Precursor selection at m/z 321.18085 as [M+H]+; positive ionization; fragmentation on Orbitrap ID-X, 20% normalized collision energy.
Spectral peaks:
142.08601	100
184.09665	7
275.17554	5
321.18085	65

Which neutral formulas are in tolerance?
C17H24N2O4 (-0.1 ppm), C15H26F2N2OS (+0.6 ppm), C10H24N8O2S (-2.2 ppm), C14H25FN2O5 (-3.7 ppm), C18H25FN2S (+4.1 ppm); 12 CHNOPSFCl formulas within 5 ppm
Molecular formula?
C17H24N2O4
Assign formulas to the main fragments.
275.17554 C16H23N2O2+, 184.09665 C9H14NO3+, 142.08601 C7H12NO2+
Which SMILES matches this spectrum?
CCOc1ccc(NC(=O)CC(C(=O)O)N2CCCCC2)cc1
